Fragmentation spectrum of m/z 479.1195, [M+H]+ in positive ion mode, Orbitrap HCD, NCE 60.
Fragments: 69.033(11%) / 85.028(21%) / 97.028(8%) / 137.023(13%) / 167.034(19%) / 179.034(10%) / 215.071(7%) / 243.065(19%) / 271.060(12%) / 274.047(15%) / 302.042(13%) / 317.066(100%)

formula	C22H22O12
np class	Shikimates and Phenylpropanoids; Flavonoids
smiles	COc1cc(O)c2c(=O)c(OC3OC(CO)C(O)C(O)C3O)c(-c3ccc(O)c(O)c3)oc2c1
name	Rhamnetin 3-O-
reported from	Oxytropis strobilacea, Oxytropis racemosa
